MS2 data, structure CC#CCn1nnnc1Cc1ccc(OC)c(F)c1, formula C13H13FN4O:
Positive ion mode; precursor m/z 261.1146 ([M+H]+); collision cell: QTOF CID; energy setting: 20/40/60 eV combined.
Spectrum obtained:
77.0389 6 / 96.0375 6 / 105.0341 2 / 109.0455 3 / 112.0323 3 / 139.0560 100 / 149.0508 2 / 166.0667 4 / 191.0871 3 / 209.0844 67 / 218.0980 3 / 261.1152 10
